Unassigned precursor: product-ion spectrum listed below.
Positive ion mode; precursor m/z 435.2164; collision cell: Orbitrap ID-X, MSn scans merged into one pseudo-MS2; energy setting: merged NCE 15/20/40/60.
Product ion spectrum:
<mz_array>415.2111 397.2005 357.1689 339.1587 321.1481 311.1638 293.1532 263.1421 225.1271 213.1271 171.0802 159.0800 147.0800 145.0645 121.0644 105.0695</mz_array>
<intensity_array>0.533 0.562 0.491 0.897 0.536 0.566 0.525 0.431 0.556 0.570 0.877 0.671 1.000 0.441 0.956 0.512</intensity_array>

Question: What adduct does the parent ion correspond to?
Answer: [M+H]+
Question: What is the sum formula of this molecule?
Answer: C24H31FO6
Question: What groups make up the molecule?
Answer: ketone, alcohol, steroid-type tetracycle
Question: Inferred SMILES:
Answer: CC1(C)OC2CC3C4CCC5=CC(=O)C=CC5(C)C4(F)C(O)CC3(C)C2(C(=O)CO)O1
Question: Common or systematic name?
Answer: Triamcinolone acetonide
